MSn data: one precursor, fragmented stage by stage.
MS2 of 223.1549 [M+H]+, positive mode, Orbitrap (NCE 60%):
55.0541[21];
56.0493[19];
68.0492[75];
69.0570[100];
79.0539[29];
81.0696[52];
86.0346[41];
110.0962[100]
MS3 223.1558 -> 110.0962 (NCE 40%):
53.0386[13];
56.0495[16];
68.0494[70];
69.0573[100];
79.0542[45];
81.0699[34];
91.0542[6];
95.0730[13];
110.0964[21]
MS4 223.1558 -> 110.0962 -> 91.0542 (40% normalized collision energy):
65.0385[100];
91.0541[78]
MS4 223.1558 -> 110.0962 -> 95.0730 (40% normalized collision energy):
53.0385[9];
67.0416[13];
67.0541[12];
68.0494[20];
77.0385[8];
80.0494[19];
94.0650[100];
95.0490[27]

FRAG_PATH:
C11H19N4O+ -(C4H7N3O)-> C7H12N+ -(H5N)-> C7H7+
C11H19N4O+ -(C4H7N3O)-> C7H12N+ -(CH3)-> C6H9N+
Which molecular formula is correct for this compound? C11H18N4O. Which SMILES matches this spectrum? CCn1c(C2NCCC2C2CC2)n[nH]c1=O.
